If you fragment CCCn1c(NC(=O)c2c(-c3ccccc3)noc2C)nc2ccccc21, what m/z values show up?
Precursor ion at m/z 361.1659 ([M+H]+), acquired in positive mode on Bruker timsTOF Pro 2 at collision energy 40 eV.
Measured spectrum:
77.0387   31; 116.0498   39; 134.0716   29; 144.0450   999; 160.0513   45; 176.1189   127; 202.0979   61; 301.1084   48
CCS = 183.0
